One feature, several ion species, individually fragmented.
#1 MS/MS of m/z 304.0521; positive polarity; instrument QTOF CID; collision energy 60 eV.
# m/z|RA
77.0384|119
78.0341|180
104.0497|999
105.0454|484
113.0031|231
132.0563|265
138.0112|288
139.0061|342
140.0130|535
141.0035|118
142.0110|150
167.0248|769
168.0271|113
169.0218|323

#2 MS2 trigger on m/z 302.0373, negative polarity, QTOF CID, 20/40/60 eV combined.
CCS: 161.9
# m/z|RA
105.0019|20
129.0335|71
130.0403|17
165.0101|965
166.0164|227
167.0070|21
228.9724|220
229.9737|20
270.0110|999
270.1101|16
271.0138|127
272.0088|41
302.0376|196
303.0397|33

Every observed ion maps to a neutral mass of 303.0448 from 304.0521 as [M+H]+, 303.0446 from 302.0373 as [M-H]-.
1. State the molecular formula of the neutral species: C11H14ClN3O3S
2. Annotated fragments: from the [M-H]- precursor, 270.0110 C10H9ClN3O2S-
3. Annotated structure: COC(C)CS(=O)(=O)Nc1cc(Cl)cc2cn[nH]c12
